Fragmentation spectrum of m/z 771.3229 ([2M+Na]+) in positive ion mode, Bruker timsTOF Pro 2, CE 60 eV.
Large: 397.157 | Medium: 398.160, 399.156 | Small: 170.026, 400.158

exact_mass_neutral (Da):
374.1664
Composition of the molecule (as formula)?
C20H26N2O3S
List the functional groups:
amide; phenol; benzene ring; piperidine; thiazole
Structural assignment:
Cc1csc(=O)n1CCC(=O)N1CCC(CCc2ccc(O)cc2)CC1
